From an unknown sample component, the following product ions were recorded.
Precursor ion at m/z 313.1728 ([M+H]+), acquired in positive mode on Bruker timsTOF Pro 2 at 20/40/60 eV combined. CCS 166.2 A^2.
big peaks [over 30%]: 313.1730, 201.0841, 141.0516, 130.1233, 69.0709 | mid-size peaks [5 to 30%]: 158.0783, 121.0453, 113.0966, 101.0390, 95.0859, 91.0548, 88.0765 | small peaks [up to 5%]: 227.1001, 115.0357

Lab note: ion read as [M+H]+, so M = 313.1728 - 1.0073 = 312.1655 Da.
Searched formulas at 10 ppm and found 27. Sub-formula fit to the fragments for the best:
C16H22F2N2O2 +1.9 ppm, 89%
C10H24N4O7 +3.3 ppm, 72%
C19H21FN2O +5.5 ppm, 33%
C11H25FN4O3S +7.6 ppm, 52%
C15H24N2O5 -9.6 ppm, 49%
Note: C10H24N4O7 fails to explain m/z 121.0453, but C16H22F2N2O2 accounts for it as C8H6F+.
Formula C16H22F2N2O2 matches the most product ion signal (+1.9 ppm, 6 rings plus double bonds).
MS2 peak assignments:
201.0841 C9H11F2N2O+, loss of C7H12O
158.0783 C8H10F2N+, loss of C8H13NO2
141.0516 C8H7F2+, loss of C8H16N2O2
130.1233 C7H16NO+, loss of C9H7F2NO
121.0453 C8H6F+, loss of C8H17FN2O2
113.0966 C7H13O+, loss of C9H10F2N2O
101.0390 C8H5+, loss of C8H18F2N2O2
95.0859 C7H11+, loss of C9H12F2N2O2
69.0709 C5H9+, loss of C11H14F2N2O2
Annotated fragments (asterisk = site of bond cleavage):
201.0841 *NC(=O)NCCc1ccc(F)c(F)c1
158.0783 *NCCc1ccc(F)c(F)c1
141.0516 *CCc1ccc(F)c(F)c1
130.1233 *NC1CC(C)OC(C)C1
Verdict: CC1CC(NC(=O)NCCc2ccc(F)c(F)c2)CC(C)O1 (formula C16H22F2N2O2).
Heads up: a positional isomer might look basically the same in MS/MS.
